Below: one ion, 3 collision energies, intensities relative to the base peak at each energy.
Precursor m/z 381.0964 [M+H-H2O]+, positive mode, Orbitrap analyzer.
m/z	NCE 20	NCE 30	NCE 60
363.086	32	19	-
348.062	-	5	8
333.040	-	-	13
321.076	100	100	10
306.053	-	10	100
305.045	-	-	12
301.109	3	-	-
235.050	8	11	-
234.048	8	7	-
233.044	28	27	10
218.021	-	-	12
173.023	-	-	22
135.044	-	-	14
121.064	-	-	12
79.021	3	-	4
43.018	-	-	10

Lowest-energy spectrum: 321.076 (C19H13O5+) on top. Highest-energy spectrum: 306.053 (C18H10O5+) on top.
Main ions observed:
363.086 C21H15O6+; 333.040 C19H9O6+; 321.076 C19H13O5+; 306.053 C18H10O5+; 305.045 C18H9O5+; 233.044 C12H9O5+; 218.021 C11H6O5+; 173.023 C10H5O3+
What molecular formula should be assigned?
C21H18O8
SMILES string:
COc1cccc2c1C(=O)c1c(O)c3c(c(O)c1C2=O)CC(O)(C(C)=O)CC3O
Q: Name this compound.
Daunomycinone
In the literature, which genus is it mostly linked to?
Streptomyces
